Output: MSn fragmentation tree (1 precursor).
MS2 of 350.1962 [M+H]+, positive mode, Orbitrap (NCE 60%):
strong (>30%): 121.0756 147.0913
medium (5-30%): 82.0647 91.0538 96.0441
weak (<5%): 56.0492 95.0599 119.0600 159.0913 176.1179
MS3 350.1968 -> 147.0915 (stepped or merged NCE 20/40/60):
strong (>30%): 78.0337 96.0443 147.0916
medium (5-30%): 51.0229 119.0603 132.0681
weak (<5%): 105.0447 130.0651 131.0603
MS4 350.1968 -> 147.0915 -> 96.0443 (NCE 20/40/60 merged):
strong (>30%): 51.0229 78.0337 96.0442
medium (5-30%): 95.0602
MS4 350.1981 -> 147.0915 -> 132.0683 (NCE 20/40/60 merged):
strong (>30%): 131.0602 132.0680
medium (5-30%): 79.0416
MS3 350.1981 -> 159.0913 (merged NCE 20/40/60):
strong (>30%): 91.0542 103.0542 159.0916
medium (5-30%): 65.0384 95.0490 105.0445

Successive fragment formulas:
C20H24N5O+ -(C11H13N3O)-> C9H11N2+ -(CH3)-> C8H8N2+
C20H24N5O+ -(C10H13N3O)-> C10H11N2+
Anyone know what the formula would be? C20H23N5O. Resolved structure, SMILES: O=C(CN1CCN(c2ccccn2)CC1)N1N=CCC1c1ccccc1. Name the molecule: 1-(5-phenyl-4,5-dihydro-1H-pyrazol-1-yl)-2-[4-(pyridin-2-yl)piperazin-1-yl]ethanone.
